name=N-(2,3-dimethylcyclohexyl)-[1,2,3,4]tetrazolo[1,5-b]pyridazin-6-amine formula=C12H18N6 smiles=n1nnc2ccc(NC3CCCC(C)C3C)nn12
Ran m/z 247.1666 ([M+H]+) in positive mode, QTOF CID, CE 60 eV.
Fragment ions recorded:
strong (>30%): 137.057
medium (5-30%): 67.029 69.070 77.039 79.029
weak (<5%): 64.019 79.053 81.069 90.046 92.024 96.082 108.080
